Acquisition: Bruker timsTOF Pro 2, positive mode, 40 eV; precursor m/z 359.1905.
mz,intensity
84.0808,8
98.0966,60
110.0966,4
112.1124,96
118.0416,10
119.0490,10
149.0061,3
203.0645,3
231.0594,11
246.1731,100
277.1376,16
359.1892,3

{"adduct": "[M+H]+", "formula": "C19H26N4OS", "smiles": "CCN1CCCC1CNC(=O)c1cccc(CSc2nccn2C)c1"}
